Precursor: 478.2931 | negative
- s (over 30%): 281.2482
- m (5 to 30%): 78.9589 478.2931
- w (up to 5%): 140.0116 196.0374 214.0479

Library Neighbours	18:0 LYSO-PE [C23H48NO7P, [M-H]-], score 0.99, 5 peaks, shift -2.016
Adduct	[M-H]-
Formula	C23H46NO7P
Precursor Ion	C23H45NO7P-
Fragments	281.2482 C18H33O2-; 196.0374 C5H11NO5P-; 78.9589 O3P-
Groups	ester; alcohol; primary amine; phosphate; long alkyl chain
Smiles	CCCCCCCCC=CCCCCCCCC(=O)OCC(O)COP(=O)(O)OCCN
Name	LPE 18:1
Instrument	Orbitrap ID-X, MSn scans merged into one pseudo-MS2
Collision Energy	NCE 20/30/40/60 merged
